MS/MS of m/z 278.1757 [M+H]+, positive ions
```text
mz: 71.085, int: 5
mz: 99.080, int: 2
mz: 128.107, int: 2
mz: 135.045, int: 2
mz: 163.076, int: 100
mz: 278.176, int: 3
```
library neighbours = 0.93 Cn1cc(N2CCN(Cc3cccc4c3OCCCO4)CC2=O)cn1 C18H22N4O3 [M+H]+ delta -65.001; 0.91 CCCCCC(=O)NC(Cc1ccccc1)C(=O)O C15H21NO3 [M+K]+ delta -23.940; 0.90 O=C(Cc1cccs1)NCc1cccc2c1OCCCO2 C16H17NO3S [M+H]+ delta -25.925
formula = C16H23NO3
fragments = 163.076 C10H11O2+, 71.085 C5H11+
smiles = CCC(C)(C)C(=O)NCc1ccc2c(c1)OCCCO2
name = N-[(3,4-dihydro-2H-1,5-benzodioxepin-7-yl)methyl]-2,2-dimethylbutanamide
instrument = Bruker timsTOF Pro 2
collision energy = 20 eV
ccs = 169.3
